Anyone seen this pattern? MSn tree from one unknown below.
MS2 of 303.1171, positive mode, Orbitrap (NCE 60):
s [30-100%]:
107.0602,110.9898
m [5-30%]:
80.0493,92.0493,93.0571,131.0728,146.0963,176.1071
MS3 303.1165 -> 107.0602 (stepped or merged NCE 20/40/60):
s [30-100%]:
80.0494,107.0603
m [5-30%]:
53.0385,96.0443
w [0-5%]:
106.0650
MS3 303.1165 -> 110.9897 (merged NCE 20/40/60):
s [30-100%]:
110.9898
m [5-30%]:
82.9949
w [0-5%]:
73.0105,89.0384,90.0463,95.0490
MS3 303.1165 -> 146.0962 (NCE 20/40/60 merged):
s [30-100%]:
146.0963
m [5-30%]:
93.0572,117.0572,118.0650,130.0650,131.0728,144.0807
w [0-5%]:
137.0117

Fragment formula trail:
C16H19N2O2S+ -(C10H12O2S)-> C6H7N2+
C16H19N2O2S+ -(C11H16N2O)-> C5H3OS+
C16H19N2O2S+ -(C6H7NO2S)-> C10H12N+
Precursor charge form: [M+H]+
What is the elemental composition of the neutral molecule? C16H18N2O2S
Molecular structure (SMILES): O=C(NC(c1cccnc1)C1CCOCC1)c1ccsc1
